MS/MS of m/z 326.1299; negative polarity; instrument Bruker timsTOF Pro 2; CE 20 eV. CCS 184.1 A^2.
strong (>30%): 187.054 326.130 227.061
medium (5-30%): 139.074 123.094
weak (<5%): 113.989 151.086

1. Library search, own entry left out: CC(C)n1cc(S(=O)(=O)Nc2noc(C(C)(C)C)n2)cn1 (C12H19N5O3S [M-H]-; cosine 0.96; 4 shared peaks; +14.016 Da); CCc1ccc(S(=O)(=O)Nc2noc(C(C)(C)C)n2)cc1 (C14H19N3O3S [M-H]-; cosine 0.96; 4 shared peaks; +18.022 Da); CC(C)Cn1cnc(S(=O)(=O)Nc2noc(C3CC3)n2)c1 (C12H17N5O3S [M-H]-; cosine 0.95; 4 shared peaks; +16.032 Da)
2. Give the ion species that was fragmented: [M-H]-
3. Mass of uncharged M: 327.1365
4. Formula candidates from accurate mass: C13H19ClFN7 (-0.8 ppm), C14H27Cl2NO3 (+1.2 ppm), C13H21N5O3S (+2.0 ppm); 42 CHNOPSFCl formulas within 10 ppm
5. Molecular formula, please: C13H21N5O3S
6. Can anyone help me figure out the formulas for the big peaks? 187.054 C7H11N2O2S-; 123.094 C7H11N2-
7. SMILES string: CCC(C)n1cnc(S(=O)(=O)Nc2noc(C(C)(C)C)n2)c1
